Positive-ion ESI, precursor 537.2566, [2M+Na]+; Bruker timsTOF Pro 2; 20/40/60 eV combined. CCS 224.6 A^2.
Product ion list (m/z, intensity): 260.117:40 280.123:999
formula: C12H17F2N3O
fragments: 280.123 C12H17F2N3NaO+, 260.117 C12H16FN3NaO+
